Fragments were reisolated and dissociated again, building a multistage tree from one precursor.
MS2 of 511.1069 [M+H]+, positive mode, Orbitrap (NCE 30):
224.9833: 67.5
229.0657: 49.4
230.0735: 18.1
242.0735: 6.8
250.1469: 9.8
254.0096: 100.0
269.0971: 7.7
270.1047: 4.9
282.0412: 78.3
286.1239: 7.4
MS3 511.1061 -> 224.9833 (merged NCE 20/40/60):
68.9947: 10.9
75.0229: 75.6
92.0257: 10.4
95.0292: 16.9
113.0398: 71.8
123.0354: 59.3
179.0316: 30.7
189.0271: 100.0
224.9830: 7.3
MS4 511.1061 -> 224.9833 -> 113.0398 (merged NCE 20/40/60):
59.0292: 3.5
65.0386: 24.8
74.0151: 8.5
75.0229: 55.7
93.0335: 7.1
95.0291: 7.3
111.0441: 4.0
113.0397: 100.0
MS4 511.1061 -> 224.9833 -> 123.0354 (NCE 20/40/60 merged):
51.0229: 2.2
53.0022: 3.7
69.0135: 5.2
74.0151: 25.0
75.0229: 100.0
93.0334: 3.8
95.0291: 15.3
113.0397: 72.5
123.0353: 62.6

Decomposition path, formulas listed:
C24H23ClF3N2O3S+ -(C17H19ClN2)-> C7H4F3O3S+
formula	C24H22ClF3N2O3S
name	RTC-5
smiles	O=S(=O)(NCCCN1c2ccccc2CCc2ccc(Cl)cc21)c1ccc(OC(F)(F)F)cc1
